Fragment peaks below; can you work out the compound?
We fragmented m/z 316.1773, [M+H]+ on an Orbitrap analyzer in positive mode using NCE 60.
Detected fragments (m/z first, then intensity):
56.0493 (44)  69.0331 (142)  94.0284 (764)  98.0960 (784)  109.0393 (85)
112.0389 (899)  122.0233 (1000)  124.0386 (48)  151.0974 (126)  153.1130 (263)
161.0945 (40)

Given [M+H]+, one obtains M = 316.1773 - 1.0073 = 315.1700 Da.
Entry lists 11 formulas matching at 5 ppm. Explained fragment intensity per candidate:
C16H21N5O2 +1.6 ppm, 100%
C13H22FN5O3 -2.0 ppm, 100%
C14H26N3O3P -3.7 ppm, 91%
C15H26ClN3O2 -4.2 ppm, 66%
C11H22ClN9 +4.3 ppm, 76%
Coverage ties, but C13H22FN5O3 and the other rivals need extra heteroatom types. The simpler C16H21N5O2 is right (+1.6 ppm; RDBE 9).
Going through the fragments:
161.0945 C9H11N3+, loss of C7H11N2O2
153.1130 C7H13N4+, loss of C9H9NO2
151.0974 C7H11N4+, loss of C9H11NO2
124.0386 C6H6NO2+, loss of C10H16N4
122.0233 C6H4NO2+, loss of C10H18N4
109.0393 C5H5N2O+, loss of C11H17N3O
94.0284 C5H4NO+, loss of C11H18N4O
69.0331 C4H5O+, loss of C12H17N5O
56.0493 C3H6N+, loss of C13H16N4O2
Likely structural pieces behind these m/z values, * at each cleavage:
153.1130 *N1CCC(c2nncn2*)CC1
151.0974 *N1CCC(c2nncn2*)CC1
124.0386 *C(=O)c1cncc(O)c1
122.0233 *C(=O)c1cncc(O)c1
Record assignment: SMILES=CC(C)n1cnnc1C1CCN(C(=O)c2cncc(O)c2)CC1; formula=C16H21N5O2
